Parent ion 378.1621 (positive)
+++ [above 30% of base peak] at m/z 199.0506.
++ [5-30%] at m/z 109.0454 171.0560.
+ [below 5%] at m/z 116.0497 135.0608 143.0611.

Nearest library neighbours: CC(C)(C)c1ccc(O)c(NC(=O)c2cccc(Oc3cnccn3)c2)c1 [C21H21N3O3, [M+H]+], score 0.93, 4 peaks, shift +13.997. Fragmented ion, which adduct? [M+H]+. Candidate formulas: C22H20FN3O2 (+2.3 ppm), C19H21F6N (-7.9 ppm), C15H27ClF3NO4 (-8.6 ppm), C14H27F4N3S2 (-9.1 ppm); 95 CHNOPSFCl formulas within 10 ppm. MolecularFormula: C22H20FN3O2. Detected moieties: amide, benzene ring, pyrrolidine, aryl fluoride. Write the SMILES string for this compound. O=C(c1cccc(Oc2cnccn2)c1)N1CCCC1Cc1cccc(F)c1. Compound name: 2-(3-{2-[(3-fluorophenyl)methyl]pyrrolidine-1-carbonyl}phenoxy)pyrazine. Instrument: Bruker timsTOF Pro 2. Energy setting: 40 eV. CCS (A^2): 188.1.
